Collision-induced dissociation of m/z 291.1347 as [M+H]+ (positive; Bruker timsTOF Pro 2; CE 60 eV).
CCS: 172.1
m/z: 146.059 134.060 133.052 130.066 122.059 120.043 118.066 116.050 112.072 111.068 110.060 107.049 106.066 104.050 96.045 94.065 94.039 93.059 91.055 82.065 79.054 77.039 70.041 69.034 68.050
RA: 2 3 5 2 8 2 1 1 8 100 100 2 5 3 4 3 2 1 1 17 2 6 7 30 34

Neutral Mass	290.1267
Precursor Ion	C15H19N2O4+
Formula	C15H18N2O4
Rdbe	8
Groups	amide, methoxy, benzene ring
Smiles	COCC(=O)Nc1ccc(OCc2nc(C)c(C)o2)cc1
